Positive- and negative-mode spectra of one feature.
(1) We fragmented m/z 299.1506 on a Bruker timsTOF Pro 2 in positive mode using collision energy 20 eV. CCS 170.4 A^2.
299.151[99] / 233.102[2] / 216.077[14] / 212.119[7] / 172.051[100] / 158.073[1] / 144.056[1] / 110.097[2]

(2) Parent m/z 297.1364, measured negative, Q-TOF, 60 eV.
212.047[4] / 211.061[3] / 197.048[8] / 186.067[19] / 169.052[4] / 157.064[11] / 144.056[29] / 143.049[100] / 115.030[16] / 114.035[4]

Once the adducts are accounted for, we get 298.1433 from 299.1506 as [M+H]+, 298.1437 from 297.1364 as [M-H]-.
1. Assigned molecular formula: C16H18N4O2
2. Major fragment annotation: from the [M+H]+ precursor, 216.077 C11H10N3O2+, 172.051 C9H6N3O+
3. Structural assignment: O=C(c1cccc(-c2ncn[nH]2)c1)N1CCOC2(CCC2)C1
